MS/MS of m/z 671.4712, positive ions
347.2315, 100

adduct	[2M+Na]+
formula	C18H32N2O3
instrument	Bruker timsTOF Pro 2
collision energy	stepped 20/40/60 eV
ccs	275.0
